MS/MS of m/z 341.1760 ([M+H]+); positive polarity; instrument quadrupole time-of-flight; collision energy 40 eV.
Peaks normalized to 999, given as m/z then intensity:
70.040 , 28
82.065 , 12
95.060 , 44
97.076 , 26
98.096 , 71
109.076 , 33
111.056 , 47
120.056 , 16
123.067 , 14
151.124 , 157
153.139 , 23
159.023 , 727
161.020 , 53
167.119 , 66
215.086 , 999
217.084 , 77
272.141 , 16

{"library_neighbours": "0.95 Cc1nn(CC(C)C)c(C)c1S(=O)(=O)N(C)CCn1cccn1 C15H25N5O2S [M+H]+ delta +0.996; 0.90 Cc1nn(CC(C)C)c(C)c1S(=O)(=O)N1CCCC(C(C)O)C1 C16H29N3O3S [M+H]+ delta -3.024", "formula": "C14H24N6O2S", "fragments": "215.086 C9H15N2O2S+, 151.124 C9H15N2+, 109.076 C6H9N2+, 95.060 C5H7N2+", "groups": "sulfonamide; pyrazole", "name": "3,5-dimethyl-1-(2-methylpropyl)-N-[1-(1H-1,2,4-triazol-1-yl)propan-2-yl]-1H-pyrazole-4-sulfonamide", "smiles": "Cc1nn(CC(C)C)c(C)c1S(=O)(=O)NC(C)Cn1cncn1"}
